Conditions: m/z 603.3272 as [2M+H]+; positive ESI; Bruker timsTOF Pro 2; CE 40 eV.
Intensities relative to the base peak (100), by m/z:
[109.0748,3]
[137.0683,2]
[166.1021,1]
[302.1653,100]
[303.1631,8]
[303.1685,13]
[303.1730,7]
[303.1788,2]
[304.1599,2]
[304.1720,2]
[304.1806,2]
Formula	C17H20FN3O
Name	2-(3,5-dimethyl-1H-pyrazol-4-yl)-1-(6-fluoro-1-methyl-1,2,3,4-tetrahydroisoquinolin-2-yl)ethan-1-one
Smiles	Cc1n[nH]c(C)c1CC(=O)N1CCc2cc(F)ccc2C1C
